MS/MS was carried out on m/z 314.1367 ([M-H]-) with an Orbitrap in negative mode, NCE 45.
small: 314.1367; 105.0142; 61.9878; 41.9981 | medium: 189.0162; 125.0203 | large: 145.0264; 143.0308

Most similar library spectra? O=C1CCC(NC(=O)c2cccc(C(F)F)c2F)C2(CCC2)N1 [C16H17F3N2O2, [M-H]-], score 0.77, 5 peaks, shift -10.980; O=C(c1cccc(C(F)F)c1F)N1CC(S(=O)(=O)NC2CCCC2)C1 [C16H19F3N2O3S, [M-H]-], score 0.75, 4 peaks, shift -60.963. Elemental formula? C16H20F3NO2. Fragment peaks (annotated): 145.0264 C7H4F3-; 125.0203 C7H3F2-. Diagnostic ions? 41.9981 = cyanate. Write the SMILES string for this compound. CC(C)(NC(=O)c1ccc(C(F)F)c(F)c1)C1CCOCC1.
